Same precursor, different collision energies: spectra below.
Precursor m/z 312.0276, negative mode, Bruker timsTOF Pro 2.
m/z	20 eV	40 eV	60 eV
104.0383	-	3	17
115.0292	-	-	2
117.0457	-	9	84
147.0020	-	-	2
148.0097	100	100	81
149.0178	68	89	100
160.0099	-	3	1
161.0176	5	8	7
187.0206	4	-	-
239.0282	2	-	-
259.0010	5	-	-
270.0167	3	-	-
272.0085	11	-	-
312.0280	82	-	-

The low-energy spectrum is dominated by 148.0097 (C7H4N2S-), the high-energy spectrum by 149.0178 (C7H5N2S-).
adduct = [M-H]-
fragments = 149.0178 C7H5N2S-; 148.0097 C7H4N2S-; 117.0457 C7H5N2-
formula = C15H11N3OS2
smiles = c1(CSc2nc3ccccc3[nH]2)ncc(-c2cccs2)o1
